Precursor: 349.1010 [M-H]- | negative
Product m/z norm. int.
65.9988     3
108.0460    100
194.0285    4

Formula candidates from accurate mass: C17H16F2N2O4 (+1.3 ppm), C11H20FN6O2PS (-2.1 ppm), C15H21F2O5P (-3.4 ppm), C10H22O13 (+6.4 ppm), C14H26Cl2F2OS (+9.5 ppm); 105 CHNOPSFCl formulas within 10 ppm
Assigned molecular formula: C17H16F2N2O4
Can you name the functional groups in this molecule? carboxylic acid, amide, benzene ring, aryl fluoride
Report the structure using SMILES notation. Fc1c(F)cccc1CN(CCC(=O)O)C(=O)c1cc(C2CC2)on1
Compound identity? 3-[1-(5-cyclopropyl-1,2-oxazol-3-yl)-N-[(2,3-difluorophenyl)methyl]formamido]propanoic acid
Which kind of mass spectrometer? Bruker timsTOF Pro 2
Which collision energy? 40 eV
Collision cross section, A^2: 178.7
